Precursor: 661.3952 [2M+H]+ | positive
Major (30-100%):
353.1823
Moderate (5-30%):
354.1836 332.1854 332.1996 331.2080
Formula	C19H26N2O3
Rdbe	8
Instrument	Bruker timsTOF Pro 2
Collision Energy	40 eV
Ccs	255.3
